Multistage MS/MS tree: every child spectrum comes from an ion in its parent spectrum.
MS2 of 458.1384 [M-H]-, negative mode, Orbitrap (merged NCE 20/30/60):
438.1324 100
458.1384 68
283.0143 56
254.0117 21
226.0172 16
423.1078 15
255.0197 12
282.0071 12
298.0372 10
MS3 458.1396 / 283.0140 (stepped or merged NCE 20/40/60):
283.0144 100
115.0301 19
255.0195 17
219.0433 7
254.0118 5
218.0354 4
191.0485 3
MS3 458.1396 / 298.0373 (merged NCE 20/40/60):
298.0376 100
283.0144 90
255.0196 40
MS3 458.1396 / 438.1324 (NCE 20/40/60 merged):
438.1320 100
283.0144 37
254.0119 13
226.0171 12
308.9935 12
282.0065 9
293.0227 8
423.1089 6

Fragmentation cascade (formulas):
C22H22ClFN5O3-, minus FH gives C22H21ClN5O3-
{"formula": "C22H23ClFN5O3", "smiles": "COc1cc2ncnc(Nc3cccc(Cl)c3F)c2cc1OC(=O)N1CCN(C)CC1C"}
